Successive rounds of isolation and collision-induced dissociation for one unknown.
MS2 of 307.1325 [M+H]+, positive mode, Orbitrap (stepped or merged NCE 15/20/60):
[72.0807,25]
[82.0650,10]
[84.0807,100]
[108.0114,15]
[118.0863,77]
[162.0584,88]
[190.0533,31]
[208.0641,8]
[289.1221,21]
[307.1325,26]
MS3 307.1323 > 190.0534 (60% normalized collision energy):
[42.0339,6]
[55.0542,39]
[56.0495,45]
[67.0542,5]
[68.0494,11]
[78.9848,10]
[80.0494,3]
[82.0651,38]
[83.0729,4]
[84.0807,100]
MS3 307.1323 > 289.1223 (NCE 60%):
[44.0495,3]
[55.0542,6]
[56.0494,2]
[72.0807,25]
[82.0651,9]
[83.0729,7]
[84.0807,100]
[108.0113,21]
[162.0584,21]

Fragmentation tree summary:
C12H23N2O5S+ -(C5H11NO2)-> C7H12NO3S+
C12H23N2O5S+ -(H2O)-> C12H21N2O4S+
{"formula": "C12H22N2O5S", "smiles": "C1CC(C(=O)N(CCC)CC(=O)O)CCN1S(C)(=O)=O"}
